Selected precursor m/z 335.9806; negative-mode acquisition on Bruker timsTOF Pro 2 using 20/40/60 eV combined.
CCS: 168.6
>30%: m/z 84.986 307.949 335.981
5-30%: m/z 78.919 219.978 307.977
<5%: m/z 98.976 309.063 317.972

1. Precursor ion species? [M-H]-
2. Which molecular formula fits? C13H12BrN3OS
3. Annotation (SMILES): O=C(NC1(c2cccc(Br)c2)CCC1)c1cnns1
4. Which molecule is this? N-[1-(3-bromophenyl)cyclobutyl]-1,2,3-thiadiazole-5-carboxamide
